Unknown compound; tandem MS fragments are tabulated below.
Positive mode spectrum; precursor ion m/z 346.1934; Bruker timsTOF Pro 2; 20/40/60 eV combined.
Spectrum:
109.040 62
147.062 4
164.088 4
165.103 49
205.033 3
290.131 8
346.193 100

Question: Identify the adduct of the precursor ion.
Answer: [M+H]+
Question: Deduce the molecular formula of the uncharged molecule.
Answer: C19H24FN3O2
Question: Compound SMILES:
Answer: Cc1c(C(=O)N2CC(O)CC2c2ccc(F)cc2)cnn1CC(C)C
